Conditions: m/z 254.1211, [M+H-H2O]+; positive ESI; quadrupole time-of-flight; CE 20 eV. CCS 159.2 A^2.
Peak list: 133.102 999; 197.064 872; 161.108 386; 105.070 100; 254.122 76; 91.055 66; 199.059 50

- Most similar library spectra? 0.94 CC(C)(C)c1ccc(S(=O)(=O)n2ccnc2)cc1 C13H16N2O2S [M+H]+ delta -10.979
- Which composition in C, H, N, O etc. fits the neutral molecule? C13H21NO3S
- Structure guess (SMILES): c1cc(S(=O)(=O)NCC(C)O)ccc1C(C)(C)C
